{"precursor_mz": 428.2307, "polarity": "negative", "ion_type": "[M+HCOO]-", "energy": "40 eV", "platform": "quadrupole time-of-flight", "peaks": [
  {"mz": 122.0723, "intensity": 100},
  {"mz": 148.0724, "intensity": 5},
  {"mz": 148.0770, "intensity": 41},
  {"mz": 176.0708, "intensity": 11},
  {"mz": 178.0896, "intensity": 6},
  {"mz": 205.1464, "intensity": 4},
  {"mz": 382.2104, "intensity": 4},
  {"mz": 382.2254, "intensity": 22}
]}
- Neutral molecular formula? C21H29N5O2
- Can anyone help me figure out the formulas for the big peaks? 382.2254 C21H28N5O2-; 148.0770 C9H10NO-; 122.0723 C6H8N3-
- Structure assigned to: N-[(3-ethoxyphenyl)methyl]-2-{5H,6H,7H,8H-[1,2,4]triazolo[4,3-a]pyridin-3-yl}piperidine-1-carboxamide
- Connectivity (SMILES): C(=O)(NCc1cccc(OCC)c1)N1CCCCC1c1nnc2n1CCCC2
